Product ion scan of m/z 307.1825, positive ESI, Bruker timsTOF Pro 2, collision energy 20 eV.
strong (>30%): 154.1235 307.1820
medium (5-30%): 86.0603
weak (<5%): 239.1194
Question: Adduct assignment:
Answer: [M+H]+
Question: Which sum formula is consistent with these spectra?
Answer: C17H23FN2O2
Question: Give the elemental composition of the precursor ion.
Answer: C17H24FN2O2+
Question: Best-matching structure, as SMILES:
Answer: Cc1ccc(NC(=O)C2COCCN2C2CCCC2)cc1F
